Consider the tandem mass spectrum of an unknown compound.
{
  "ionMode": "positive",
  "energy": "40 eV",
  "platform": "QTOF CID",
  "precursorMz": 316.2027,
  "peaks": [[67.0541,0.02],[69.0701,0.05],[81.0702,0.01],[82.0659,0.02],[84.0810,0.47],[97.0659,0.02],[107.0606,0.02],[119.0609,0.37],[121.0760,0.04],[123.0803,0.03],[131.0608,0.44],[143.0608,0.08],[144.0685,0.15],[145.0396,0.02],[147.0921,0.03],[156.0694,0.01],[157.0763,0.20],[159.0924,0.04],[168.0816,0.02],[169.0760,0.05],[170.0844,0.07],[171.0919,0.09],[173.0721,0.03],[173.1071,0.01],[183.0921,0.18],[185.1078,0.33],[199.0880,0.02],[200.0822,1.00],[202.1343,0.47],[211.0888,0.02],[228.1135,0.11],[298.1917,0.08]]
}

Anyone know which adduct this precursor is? [M+H]+. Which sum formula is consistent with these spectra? C18H25N3O2. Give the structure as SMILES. CC(C)C(O)CC(=O)N1CCC(c2c[nH]c3ncccc23)CC1.
